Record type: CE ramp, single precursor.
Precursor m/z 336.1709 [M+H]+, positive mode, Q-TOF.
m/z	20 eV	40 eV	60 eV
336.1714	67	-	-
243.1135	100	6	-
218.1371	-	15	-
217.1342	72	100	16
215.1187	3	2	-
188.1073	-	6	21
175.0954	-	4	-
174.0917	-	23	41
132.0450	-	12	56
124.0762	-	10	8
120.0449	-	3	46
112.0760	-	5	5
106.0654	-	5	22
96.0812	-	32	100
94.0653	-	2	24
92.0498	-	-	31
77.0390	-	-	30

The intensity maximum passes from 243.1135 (C14H15N2O2+) at low energy to 96.0812 (C6H10N+) at high energy.
Product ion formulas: 243.1135 C14H15N2O2+, 217.1342 C13H17N2O+, 188.1073 C12H14NO+, 174.0917 C11H12NO+, 132.0450 C8H6NO+, 120.0449 C7H6NO+, 106.0654 C7H8N+, 96.0812 C6H10N+
Composition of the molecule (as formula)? C20H21N3O2
Compound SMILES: O=C(Nc1ccccc1)C1CCN(Cc2nc3ccccc3o2)CC1
